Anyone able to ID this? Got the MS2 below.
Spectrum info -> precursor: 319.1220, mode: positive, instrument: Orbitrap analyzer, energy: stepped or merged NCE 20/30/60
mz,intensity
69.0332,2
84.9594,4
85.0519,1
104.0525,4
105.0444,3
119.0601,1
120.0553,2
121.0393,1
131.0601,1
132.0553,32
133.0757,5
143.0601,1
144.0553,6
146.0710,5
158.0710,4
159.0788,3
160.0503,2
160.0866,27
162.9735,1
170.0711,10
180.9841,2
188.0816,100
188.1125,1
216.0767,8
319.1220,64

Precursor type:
[M+H]+
Empirical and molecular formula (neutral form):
C15H18N4O2S
What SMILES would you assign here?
c1cnc(N2CCOC(C(=O)N3CCSCC3)C2)c(C#N)c1
